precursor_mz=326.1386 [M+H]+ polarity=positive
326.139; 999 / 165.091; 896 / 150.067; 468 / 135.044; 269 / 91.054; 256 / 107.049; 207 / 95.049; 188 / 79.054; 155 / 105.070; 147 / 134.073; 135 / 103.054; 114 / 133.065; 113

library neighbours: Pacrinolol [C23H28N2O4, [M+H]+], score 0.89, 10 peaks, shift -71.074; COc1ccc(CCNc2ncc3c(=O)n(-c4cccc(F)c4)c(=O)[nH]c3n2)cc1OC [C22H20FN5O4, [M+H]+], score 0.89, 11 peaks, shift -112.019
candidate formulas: C19H19NO4 (-0.3 ppm), C14H19F4NO3 (+3.7 ppm), C12H16F5N5 (-3.9 ppm); 23 CHNOPSFCl formulas within 5 ppm
formula: C19H19NO4
smiles: COc1ccc(CCNc2cc(=O)oc3ccccc23)cc1OC
name: 4-{[2-(3,4-dimethoxyphenyl)ethyl]amino}-2H-chromen-2-one
instrument: Orbitrap ID-X, MSn scans merged into one pseudo-MS2
collision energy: merged NCE 20/40/45/60
